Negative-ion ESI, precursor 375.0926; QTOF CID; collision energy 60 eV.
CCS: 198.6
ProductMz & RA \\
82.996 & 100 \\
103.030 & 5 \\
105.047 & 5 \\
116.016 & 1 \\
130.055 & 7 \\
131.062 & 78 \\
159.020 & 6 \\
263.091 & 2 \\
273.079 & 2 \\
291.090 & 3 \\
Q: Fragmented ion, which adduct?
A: [M-H]-
Q: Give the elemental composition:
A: C20H16N4O2S
Q: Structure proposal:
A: Cc1ccn2cc(C(=O)Nc3cccc(NC(=O)c4cccs4)c3)nc2c1
